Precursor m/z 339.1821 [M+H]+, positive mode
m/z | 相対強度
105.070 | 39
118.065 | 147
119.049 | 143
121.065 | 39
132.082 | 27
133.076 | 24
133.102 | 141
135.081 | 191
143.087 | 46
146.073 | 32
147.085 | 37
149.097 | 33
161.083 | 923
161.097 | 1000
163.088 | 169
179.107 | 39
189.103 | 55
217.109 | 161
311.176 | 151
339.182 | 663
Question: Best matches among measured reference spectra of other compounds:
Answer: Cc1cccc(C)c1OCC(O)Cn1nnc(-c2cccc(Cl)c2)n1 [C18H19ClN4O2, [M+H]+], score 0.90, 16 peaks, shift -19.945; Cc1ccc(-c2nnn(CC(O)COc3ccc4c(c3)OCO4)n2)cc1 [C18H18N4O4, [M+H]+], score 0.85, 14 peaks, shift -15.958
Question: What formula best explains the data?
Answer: C19H22N4O2
Question: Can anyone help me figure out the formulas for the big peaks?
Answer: 217.109 C11H13N4O+; 161.097 C11H13O+; 161.083 C8H9N4+; 135.081 C9H11O+; 119.049 C8H7O+
Question: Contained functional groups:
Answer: alcohol; benzene ring
Question: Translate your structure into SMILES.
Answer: Cc1ccc(-c2nnn(CC(O)COc3ccc(C)cc3C)n2)cc1
Question: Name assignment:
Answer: 1-(2,4-dimethylphenoxy)-3-[5-(4-methylphenyl)-2H-1,2,3,4-tetrazol-2-yl]propan-2-ol
Question: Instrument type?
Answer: Bruker timsTOF Pro 2
Question: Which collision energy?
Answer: 20 eV
Question: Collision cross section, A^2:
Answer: 185.8
